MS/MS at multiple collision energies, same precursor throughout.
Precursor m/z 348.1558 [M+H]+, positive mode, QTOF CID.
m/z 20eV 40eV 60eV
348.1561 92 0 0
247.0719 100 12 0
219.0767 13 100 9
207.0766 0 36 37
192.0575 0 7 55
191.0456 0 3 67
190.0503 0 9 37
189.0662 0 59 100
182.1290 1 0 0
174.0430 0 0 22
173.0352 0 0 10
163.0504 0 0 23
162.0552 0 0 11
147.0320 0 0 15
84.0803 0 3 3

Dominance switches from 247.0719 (C12H11N2O4+) to 189.0662 (C10H9N2O2+) across the collision energy range.
Question: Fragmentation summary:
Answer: 247.0719 C12H11N2O4+, 219.0767 C11H11N2O3+, 207.0766 C10H11N2O3+, 191.0456 C9H7N2O3+, 190.0503 C10H8NO3+, 189.0662 C10H9N2O2+, 174.0430 C9H6N2O2+, 163.0504 C8H7N2O2+
Question: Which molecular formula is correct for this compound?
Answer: C17H21N3O5
Question: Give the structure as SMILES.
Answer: COc1cc2ncn(CC(=O)NCC3CCCO3)c(=O)c2cc1OC
